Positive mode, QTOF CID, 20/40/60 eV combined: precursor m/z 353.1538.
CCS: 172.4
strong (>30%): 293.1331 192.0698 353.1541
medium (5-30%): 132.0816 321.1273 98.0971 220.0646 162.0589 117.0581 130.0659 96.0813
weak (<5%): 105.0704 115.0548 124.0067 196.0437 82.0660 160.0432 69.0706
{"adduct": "[M+H]+", "neutral_mass": "352.1457", "precursor_ion": "C17H25N2O4S+", "fragments": "321.1273 C16H21N2O3S+; 293.1331 C15H21N2O2S+; 192.0698 C7H14NO3S+; 132.0816 C9H10N+; 98.0971 C6H12N+", "neutral_losses": "CH4O (methanol) to 321.1273", "formula": "C17H24N2O4S", "rdbe": "7", "groups": "ester, methoxy, sulfonamide, benzene ring, piperidine", "smiles": "COC(=O)C1(C)CCCN(S(=O)(=O)N2CCc3ccccc3C2)C1"}
